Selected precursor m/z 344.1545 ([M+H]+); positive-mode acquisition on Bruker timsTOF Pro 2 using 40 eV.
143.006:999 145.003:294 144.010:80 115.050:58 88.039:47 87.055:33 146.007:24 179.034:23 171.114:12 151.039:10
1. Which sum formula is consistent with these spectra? C16H23ClFN3O2
2. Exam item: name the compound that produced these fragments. N-(butan-2-yl)-2-({[(4-chloro-3-fluorophenyl)methyl](methyl)carbamoyl}amino)propanamide
3. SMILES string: CCC(C)NC(=O)C(C)NC(=O)N(C)Cc1ccc(Cl)c(F)c1
